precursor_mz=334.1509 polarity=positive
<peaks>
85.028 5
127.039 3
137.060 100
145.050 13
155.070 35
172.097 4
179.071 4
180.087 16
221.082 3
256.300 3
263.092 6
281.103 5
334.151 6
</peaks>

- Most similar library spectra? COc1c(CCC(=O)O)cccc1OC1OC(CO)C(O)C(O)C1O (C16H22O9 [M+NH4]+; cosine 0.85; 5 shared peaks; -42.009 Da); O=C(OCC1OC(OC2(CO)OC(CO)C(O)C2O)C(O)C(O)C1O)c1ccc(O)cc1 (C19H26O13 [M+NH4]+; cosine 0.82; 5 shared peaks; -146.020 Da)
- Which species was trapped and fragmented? [M+NH4]+
- State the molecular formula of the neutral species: C14H20O8
- Assigned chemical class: Organic oxygen compounds > Organooxygen compounds > Carbohydrates and carbohydrate conjugates
- Biosynthetic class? Shikimates and Phenylpropanoids; Phenylethanoids (C6-C2)
- SMILES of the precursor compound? Oc1cc(CCO)ccc1OC1OC(CO)C(O)C(O)C1O
- Best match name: 2-Hydroxy-4-(2-hydroxyethyl)phenyl-beta-D-glucopyranoside
- Where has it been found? Olea europaea
- MS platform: Orbitrap ID-X
- CE: NCE 15
